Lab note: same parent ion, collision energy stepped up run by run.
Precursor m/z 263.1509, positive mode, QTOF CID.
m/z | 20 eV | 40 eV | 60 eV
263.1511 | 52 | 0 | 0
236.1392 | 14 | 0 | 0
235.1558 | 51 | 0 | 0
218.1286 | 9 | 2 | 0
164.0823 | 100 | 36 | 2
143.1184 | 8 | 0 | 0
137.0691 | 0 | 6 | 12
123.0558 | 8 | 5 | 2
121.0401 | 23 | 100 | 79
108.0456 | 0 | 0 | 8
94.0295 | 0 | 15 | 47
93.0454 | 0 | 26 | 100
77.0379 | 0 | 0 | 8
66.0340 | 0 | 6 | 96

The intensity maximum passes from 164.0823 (C8H10N3O+) at low energy to 93.0454 (C5H5N2+) at high energy.
{"adduct": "[M+H]+", "fragments": "236.1392 C12H18N3O2+, 235.1558 C12H19N4O+, 164.0823 C8H10N3O+, 121.0401 C6H5N2O+, 94.0295 C5H4NO+, 93.0454 C5H5N2+, 66.0340 C4H4N+", "formula": "C13H18N4O2", "smiles": "CCCC1C(=O)NCCN1C(=O)c1cncnc1C"}
